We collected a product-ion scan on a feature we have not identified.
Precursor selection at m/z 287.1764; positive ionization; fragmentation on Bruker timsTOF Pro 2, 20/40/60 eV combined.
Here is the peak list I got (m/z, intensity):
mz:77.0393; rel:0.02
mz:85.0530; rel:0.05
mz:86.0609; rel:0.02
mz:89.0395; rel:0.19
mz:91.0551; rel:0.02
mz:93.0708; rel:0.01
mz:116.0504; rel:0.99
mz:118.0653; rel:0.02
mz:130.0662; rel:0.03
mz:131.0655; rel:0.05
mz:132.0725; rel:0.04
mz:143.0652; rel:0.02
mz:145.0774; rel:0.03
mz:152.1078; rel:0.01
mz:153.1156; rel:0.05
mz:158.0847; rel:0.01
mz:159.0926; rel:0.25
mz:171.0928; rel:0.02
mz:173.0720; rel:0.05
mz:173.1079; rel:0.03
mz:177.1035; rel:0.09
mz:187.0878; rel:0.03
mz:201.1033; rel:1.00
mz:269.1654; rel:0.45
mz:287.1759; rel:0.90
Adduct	[M+H]+
Formula	C17H22N2O2
Name	2-{[3-(2-hydroxycyclopentyl)morpholin-4-yl]methyl}benzonitrile
Smiles	C1(O)CCCC1C1COCCN1Cc1ccccc1C#N
